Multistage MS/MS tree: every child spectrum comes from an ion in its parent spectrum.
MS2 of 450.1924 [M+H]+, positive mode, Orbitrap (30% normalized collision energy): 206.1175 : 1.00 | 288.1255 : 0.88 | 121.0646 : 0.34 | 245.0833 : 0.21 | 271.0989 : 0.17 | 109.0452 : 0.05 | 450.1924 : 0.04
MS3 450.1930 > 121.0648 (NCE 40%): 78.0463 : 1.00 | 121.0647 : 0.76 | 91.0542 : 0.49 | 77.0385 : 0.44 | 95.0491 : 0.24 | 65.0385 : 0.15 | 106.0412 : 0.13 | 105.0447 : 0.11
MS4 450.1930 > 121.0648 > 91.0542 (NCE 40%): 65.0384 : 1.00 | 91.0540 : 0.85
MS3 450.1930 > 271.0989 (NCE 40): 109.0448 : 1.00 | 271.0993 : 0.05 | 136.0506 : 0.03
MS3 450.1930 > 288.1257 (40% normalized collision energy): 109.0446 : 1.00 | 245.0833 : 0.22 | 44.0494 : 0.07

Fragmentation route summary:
C24H25FN5O3+ -(C16H16FN5O2)-> C8H9O+ -(CH2O)-> C7H7+
C24H25FN5O3+ -(C10H13NO2)-> C14H12FN4O+
C24H25FN5O3+ -(C10H10O2)-> C14H15FN5O+
Formula	C24H24FN5O3
Smiles	COc1ccc(CCC(=O)NCCn2ncc3c(=O)n(Cc4ccccc4F)cnc32)cc1
